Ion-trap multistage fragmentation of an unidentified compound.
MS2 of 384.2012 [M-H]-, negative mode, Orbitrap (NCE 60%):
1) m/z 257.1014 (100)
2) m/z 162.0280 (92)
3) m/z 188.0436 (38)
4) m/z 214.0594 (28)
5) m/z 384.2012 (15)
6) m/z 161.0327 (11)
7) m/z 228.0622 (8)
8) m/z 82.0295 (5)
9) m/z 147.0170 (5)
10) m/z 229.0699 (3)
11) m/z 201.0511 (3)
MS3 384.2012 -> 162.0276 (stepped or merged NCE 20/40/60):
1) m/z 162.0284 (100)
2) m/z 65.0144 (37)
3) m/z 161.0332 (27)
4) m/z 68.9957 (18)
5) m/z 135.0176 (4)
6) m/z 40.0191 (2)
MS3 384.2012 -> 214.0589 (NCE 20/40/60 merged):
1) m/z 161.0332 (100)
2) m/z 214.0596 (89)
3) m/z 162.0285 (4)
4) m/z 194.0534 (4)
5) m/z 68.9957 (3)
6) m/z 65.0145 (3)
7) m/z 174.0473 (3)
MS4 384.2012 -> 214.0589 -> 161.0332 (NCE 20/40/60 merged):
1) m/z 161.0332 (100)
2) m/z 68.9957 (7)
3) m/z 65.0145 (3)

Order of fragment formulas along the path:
C18H25F3N5O- -(C13H22N2O)-> C5H3F3N3-
C18H25F3N5O- -(C9H18N2O)-> C9H7F3N3- -(C3H3N)-> C6H4F3N2-
FORMULA	C18H26F3N5O
SMILES	O=C(CN1CCC(Nc2cc(C(F)(F)F)ncn2)CC1)N1CCCCCC1
